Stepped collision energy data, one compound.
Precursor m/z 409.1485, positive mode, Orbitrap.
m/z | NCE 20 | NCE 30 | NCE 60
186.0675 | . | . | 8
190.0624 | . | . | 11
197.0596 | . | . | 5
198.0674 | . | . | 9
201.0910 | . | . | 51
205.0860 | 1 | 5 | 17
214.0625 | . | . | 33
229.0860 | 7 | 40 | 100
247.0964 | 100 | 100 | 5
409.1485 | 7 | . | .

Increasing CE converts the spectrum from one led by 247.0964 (C14H15O4+) to one led by 229.0860 (C14H13O3+).
1. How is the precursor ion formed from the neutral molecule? [M+H]+
2. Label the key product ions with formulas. 247.0964 C14H15O4+; 229.0860 C14H13O3+; 214.0625 C13H10O3+; 205.0860 C12H13O3+; 201.0910 C13H13O2+
3. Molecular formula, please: C20H24O9
4. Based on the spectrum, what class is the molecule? Organooxygen compounds
5. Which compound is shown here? Tinnevellin glucoside
6. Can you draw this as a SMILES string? C1(CO)OC(Oc2cc(OC)c3c(O)c(C(C)=O)c(C)cc3c2)C(O)C(O)C1O
7. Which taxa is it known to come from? Senna alexandrina
